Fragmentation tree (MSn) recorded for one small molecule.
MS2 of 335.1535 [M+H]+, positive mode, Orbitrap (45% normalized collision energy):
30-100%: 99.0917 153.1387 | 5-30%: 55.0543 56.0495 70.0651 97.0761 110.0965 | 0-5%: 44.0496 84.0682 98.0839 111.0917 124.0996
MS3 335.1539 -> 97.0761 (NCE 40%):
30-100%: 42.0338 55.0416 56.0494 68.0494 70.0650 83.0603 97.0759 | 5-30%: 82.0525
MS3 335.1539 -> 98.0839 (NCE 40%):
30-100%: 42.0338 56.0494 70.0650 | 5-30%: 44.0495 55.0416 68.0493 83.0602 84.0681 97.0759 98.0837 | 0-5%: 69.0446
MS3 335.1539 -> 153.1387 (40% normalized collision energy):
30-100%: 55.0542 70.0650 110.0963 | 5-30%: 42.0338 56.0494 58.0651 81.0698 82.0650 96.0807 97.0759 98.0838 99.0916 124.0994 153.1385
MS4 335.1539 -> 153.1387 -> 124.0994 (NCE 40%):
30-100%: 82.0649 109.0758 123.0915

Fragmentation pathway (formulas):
C16H23N4O2S+ -(C11H14N2O2S)-> C5H9N2+
C16H23N4O2S+ -(C11H13N2O2S)-> C5H10N2+
C16H23N4O2S+ -(C7H6N2O2S)-> C9H17N2+ -(C2H5)-> C7H12N2+
1. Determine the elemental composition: C16H22N4O2S
2. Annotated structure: O=S1(=O)N=C(CN2CCN(CC3CC3)CC2)Nc2ccccc21
